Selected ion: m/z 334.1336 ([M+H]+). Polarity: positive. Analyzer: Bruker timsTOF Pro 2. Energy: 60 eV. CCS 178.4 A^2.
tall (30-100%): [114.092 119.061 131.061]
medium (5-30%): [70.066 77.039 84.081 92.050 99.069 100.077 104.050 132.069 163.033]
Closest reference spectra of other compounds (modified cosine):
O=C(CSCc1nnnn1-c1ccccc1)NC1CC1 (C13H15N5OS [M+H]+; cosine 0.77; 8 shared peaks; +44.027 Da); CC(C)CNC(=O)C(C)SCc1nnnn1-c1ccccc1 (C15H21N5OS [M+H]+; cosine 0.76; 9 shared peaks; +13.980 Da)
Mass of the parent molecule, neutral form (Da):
333.1259
Candidate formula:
C15H19N5O2S
Label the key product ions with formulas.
114.092 C6H12NO+; 84.081 C5H10N+; 77.039 C6H5+
What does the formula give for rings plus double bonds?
9
Assigned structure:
CC1CN(C(=O)CSCc2nnnn2-c2ccccc2)CCO1
State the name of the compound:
1-(2-methylmorpholin-4-yl)-2-{[(1-phenyl-1H-1,2,3,4-tetrazol-5-yl)methyl]sulfanyl}ethan-1-one
